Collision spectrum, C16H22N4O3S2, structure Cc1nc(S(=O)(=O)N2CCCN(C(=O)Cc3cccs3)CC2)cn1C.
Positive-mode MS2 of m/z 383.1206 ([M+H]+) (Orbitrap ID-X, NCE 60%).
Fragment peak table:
+++ [over 30%]: 97.0756; 97.0102
++ [5 to 30%]: 177.0326; 99.0912; 163.0532; 259.1221; 44.0493; 125.0051; 98.0834; 58.0648; 202.0643; 143.0269; 56.0492
+ [up to 5%]: 42.0336; 70.0648; 82.0647
